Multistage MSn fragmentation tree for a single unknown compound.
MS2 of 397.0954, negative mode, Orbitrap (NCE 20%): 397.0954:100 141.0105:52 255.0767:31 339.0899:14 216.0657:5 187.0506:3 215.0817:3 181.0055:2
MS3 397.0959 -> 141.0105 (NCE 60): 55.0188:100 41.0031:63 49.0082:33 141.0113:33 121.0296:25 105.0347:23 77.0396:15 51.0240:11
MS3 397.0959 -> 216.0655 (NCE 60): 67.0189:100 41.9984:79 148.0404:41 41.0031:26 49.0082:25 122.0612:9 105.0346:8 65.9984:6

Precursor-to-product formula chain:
C21H18ClN2O4- -(C14H12N2O3)-> C7H6ClO-
1. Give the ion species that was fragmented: [M-H]-
2. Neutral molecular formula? C21H19ClN2O4
3. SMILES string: Cc1cc(Cl)ccc1OCC(=O)Nc1cc(NC(=O)c2ccco2)ccc1C
